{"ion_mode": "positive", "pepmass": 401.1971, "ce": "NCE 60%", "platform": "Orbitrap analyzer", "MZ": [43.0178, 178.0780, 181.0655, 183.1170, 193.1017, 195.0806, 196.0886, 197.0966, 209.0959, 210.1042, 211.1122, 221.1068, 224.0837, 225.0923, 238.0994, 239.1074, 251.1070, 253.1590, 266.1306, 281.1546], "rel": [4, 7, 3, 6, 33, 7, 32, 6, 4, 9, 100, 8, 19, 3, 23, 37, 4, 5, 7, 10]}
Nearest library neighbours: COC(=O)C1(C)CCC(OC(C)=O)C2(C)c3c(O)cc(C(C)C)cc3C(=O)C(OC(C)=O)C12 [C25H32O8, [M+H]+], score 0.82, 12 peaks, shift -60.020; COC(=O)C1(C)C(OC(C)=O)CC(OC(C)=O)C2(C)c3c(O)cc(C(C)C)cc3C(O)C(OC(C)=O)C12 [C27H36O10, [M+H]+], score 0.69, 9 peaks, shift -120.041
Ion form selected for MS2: [M+H-H2O]+
Which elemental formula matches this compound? C23H30O7
Precursor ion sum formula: C23H29O6+
Main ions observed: 239.1074 C16H15O2+; 211.1122 C15H15O+; 193.1017 C15H13+
Inferred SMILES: COC(=O)C1(C)CCC(=O)C2(C)c3c(O)cc(C(C)C)cc3C(O)C(OC(C)=O)C12
